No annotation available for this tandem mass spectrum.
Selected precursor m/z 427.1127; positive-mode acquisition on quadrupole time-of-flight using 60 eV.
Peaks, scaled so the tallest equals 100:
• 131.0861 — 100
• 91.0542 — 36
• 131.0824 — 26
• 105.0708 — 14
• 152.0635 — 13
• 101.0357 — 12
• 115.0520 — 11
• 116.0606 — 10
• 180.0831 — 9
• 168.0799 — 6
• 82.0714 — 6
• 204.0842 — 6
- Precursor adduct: [M+Na]+
- Provide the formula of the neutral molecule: C20H24N2O3S2
- Best-matching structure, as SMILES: O=C(NC1CCCc2ccccc21)c1sccc1S(=O)(=O)N1CCCCC1
